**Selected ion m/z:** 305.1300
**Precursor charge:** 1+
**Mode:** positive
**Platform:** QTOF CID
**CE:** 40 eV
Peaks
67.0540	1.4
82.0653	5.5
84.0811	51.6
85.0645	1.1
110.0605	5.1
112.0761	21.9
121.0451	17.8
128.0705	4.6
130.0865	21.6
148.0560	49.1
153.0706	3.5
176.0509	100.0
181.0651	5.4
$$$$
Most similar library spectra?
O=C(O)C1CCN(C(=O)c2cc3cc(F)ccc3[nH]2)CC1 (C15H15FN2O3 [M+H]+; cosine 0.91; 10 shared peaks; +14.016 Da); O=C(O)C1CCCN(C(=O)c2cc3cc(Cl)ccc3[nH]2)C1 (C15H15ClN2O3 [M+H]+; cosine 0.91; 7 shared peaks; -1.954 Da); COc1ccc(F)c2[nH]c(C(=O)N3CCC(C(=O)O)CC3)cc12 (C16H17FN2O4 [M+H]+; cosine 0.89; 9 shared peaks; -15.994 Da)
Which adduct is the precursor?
[M+H]+
Suggest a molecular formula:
C16H17FN2O3
Determine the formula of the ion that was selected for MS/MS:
C16H18FN2O3+
SMILES:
Cc1ccc(F)c2[nH]c(C(=O)N3CCC(C)(C(=O)O)C3)cc12
Identify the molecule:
1-(7-fluoro-4-methyl-1H-indole-2-carbonyl)-3-methylpyrrolidine-3-carboxylic acid
